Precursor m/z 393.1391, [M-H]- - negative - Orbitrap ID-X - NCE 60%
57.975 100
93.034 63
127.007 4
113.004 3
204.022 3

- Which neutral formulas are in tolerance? C21H22N4O2S (+0.1 ppm), C12H28ClFN4O5S (+2.7 ppm), C20H27ClN2O2S (-4.6 ppm); 70 CHNOPSFCl formulas within 5 ppm
- Suggest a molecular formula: C21H22N4O2S
- Propose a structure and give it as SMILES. Nn1c(COc2ccccc2)nnc1SCC(=O)c1ccc2c(c1)CCCC2
- Common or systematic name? 2-{[4-amino-5-(phenoxymethyl)-4H-1,2,4-triazol-3-yl]sulfanyl}-1-(5,6,7,8-tetrahydro-2-naphthalenyl)ethanone
